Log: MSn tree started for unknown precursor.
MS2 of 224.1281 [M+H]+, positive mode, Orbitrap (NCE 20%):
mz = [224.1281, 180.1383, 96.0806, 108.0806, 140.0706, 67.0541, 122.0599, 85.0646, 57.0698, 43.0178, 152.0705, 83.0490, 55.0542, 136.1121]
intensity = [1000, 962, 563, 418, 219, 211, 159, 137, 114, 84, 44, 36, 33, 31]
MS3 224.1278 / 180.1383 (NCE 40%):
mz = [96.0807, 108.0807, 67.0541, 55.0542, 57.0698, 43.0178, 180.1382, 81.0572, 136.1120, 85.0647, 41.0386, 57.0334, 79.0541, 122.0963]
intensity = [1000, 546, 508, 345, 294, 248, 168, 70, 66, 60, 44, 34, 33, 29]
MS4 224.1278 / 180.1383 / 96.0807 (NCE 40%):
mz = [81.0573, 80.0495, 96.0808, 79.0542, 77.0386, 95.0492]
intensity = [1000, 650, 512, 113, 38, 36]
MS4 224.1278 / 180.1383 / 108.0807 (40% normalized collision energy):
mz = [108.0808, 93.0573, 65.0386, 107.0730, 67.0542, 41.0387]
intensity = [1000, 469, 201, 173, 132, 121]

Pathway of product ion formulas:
C12H18NO3+, minus CO2 gives C11H18NO+, minus C5H8O gives C6H10N+
C12H18NO3+, minus CO2 gives C11H18NO+, minus C4H8O gives C7H10N+
Q: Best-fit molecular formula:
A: C12H17NO3
Q: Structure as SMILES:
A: Cc1cc(C(=O)O)c(C)n1C1CCOCC1
